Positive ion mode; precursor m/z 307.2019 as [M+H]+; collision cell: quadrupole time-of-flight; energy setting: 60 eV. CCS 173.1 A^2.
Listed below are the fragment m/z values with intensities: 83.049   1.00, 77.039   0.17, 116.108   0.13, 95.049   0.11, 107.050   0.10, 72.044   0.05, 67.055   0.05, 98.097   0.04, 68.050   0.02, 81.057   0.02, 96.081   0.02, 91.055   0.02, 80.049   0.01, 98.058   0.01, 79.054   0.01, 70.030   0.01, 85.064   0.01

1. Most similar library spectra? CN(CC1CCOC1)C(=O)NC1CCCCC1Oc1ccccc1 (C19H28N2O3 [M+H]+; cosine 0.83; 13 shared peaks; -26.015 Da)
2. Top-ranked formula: C17H26N2O3
3. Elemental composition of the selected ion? C17H27N2O3+
4. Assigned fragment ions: 116.108 C6H14NO+; 107.050 C7H7O+; 95.049 C6H7O+; 83.049 C5H7O+; 77.039 C6H5+
5. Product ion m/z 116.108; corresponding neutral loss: C11H13NO2
6. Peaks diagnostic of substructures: 77.039 = phenyl
7. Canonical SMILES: CC(NC(=O)N(C)CC1CCOC1)C(C)Oc1ccccc1
